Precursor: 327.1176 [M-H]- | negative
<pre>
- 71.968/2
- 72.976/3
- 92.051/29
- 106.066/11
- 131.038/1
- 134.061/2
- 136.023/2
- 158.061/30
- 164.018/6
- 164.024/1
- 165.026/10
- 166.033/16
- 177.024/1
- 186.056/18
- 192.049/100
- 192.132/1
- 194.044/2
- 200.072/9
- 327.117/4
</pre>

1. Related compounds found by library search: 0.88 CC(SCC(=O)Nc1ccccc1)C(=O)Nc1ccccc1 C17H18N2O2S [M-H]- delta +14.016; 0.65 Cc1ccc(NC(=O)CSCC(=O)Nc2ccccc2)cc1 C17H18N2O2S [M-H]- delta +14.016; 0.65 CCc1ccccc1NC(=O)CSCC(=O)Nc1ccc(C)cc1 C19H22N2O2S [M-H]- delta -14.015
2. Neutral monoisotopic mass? 328.1245
3. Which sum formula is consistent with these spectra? C18H20N2O2S
4. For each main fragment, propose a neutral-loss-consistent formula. 192.049 C10H10NOS-, 166.033 C8H8NOS-, 92.051 C6H6N-
5. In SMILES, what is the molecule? Cc1ccccc1NC(=O)C(C)SCC(=O)Nc1ccccc1
6. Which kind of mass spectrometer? Bruker timsTOF Pro 2
7. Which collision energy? stepped 20/40/60 eV
8. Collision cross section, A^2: 177.8
